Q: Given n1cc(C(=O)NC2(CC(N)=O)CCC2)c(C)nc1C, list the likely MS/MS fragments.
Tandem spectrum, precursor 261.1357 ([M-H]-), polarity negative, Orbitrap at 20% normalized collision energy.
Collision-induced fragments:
#Ion m/z|RelativeIntensity|Ion
41.9981|0.14|CNO-
58.0294|0.04|C2H4NO-
150.0667|1.00|C7H8N3O-
153.0663|0.03|C7H9N2O2-
190.0980|0.10|C10H12N3O-
202.0980|0.15|C11H12N3O-
218.1292|0.06|C12H16N3O-
261.1350|0.79|C13H17N4O2-
